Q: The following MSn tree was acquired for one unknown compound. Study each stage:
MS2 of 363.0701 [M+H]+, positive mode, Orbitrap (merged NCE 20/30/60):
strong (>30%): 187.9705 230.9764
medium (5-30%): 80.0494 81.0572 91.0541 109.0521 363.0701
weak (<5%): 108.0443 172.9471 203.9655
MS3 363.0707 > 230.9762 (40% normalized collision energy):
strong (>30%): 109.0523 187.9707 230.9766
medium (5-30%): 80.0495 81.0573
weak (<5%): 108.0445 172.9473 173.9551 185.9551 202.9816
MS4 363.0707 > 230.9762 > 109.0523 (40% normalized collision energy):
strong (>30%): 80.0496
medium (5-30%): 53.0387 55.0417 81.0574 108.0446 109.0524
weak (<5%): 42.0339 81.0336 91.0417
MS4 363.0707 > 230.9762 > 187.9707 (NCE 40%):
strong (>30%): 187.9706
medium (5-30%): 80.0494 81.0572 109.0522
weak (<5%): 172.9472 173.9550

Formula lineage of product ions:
C17H20BrN2O2+ -(C10H12)-> C7H8BrN2O2+ -(CHBrNO)-> C6H7NO+
C17H20BrN2O2+ -(C10H12)-> C7H8BrN2O2+ -(CHNO)-> C6H7BrNO+
Neutral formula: C17H19BrN2O2. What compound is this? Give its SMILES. CCC(C)(NC(=O)c1cc(=O)n(C)cc1Br)c1ccccc1.
